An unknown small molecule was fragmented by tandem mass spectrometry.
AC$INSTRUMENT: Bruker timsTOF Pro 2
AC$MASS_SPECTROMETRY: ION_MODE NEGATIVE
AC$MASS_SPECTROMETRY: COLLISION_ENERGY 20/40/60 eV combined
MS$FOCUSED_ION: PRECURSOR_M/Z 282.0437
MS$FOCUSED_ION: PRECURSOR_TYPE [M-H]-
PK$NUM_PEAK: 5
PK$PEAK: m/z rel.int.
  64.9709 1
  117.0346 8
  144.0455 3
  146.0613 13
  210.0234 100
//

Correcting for [M-H]-, the parent compound comes out at 282.0437 + 1.0073 = 283.0510 Da.
Mass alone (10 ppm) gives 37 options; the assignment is C12H13NO5S, error -1.7 ppm, RDBE 7.
Can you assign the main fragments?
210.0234 C9H8NO3S-, loss of C3H4O2
117.0346 C8H5O-, loss of C4H7NO4S
Cleavage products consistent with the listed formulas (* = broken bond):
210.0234 *N(C)S(=O)(=O)c1cccc2ccoc12
117.0346 *c1cccc2ccoc12
Formula C12H13NO5S - structure CN(CCC(=O)O)S(=O)(=O)c1cccc2ccoc12.
